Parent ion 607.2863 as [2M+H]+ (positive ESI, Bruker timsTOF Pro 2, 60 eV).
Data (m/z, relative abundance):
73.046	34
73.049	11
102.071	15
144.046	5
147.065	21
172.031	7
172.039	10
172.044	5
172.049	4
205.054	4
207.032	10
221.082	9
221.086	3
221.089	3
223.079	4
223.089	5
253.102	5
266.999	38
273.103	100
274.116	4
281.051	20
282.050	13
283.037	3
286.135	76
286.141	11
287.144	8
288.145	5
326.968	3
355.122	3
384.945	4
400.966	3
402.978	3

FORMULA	C16H18FN3O2
FRAGMENTS	286.135 C16H17FN3O+, 273.103 C15H14FN2O2+, 73.046 C4H6F+
SMILES	CNCC1CC(F)CN1C(=O)c1cc2ccccc2c(=O)[nH]1
